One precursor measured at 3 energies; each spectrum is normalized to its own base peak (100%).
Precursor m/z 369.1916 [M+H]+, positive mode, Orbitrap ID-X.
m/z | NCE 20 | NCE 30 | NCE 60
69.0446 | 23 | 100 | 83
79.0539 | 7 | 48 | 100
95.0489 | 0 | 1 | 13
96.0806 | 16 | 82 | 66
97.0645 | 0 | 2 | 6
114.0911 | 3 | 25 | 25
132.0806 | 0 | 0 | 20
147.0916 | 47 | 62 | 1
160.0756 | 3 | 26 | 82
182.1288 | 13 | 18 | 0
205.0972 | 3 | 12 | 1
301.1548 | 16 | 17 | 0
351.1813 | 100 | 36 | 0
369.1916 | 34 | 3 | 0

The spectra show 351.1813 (C20H23N4O2+) as the strongest signal at low energy, with 79.0539 (C6H7+) taking its place at high energy.
formula: C20H24N4O3
smiles: O=C1CCc2cc(CC(=O)NC3CC(Cn4cccn4)CC3O)ccc2N1
